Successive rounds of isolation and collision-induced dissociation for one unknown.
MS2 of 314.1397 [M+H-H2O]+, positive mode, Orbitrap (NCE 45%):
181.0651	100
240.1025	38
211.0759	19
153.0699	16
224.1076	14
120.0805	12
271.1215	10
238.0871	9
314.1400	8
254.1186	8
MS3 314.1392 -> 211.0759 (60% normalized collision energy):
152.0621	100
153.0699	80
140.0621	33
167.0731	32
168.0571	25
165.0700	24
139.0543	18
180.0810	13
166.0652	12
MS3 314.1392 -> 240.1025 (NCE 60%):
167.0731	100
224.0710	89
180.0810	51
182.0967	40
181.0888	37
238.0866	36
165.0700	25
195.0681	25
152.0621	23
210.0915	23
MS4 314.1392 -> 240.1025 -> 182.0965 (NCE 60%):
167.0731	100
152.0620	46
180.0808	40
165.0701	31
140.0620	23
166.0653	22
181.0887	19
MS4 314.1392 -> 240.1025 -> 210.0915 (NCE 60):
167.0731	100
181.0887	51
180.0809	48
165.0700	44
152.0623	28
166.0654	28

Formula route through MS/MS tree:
C18H20NO4+ -(C4H9NO2)-> C14H11O2+
C18H20NO4+ -(C3H6O2)-> C15H14NO2+ -(C2H2O2)-> C13H12N+
C18H20NO4+ -(C3H6O2)-> C15H14NO2+ -(CH2O)-> C14H12NO+
- MolecularFormula: C18H21NO5
- What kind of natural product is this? Alkaloids / Tyrosine alkaloids / Amarylidaceae alkaloids
- Annotated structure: O(C)C1C=CC23c4cc5c(cc4COC2(O)CN(C)C3C1)OCO5
- Name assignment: Tazettine
- From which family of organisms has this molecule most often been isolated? Amaryllidaceae
